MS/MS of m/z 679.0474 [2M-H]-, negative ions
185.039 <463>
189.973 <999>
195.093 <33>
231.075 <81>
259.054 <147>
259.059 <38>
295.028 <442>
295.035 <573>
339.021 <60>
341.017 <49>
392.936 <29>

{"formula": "C14H13ClN2O4S", "smiles": "c1cccnc1C(C)NS(=O)(=O)c1cc(C(=O)O)ccc1Cl", "name": "4-chloro-3-{[1-(pyridin-2-yl)ethyl]sulfamoyl}benzoic acid", "instrument": "Bruker timsTOF Pro 2", "collision_energy": "60 eV", "ccs": "235.8"}
